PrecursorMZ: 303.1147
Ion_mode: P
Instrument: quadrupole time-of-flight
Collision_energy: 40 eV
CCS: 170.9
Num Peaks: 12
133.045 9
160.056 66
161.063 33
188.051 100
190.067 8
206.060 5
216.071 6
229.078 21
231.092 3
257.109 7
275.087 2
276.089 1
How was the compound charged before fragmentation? [M+H]+
Mass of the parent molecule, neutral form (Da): 302.1067
Formulas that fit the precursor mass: C16H15FN2O3 (+2.5 ppm), C14H17F3N2S (+3.2 ppm), C8H20ClFN6OS (-5.8 ppm), C16H15F5 (-6.5 ppm), C11H13F3N6O (-9.5 ppm); 50 CHNOPSFCl formulas within 10 ppm
Give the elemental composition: C16H15FN2O3
SMILES: Cc1nc2cc(F)ccc2cc1C(=O)NC1(C(=O)O)CCC1
